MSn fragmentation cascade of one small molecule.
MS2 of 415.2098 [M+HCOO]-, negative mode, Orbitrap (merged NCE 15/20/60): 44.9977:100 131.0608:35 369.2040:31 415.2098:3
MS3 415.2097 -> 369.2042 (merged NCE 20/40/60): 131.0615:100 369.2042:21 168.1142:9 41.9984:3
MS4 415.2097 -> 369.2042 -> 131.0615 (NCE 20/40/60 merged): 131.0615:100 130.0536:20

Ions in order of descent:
C20H27N6O4- -(CH2O2)-> C19H25N6O2- -(C11H18N4O2)-> C8H7N2-
formula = C19H26N6O2
smiles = Cc1nc2ccccc2n1CCNC(=O)N1CCC(N2CCNC2=O)CC1
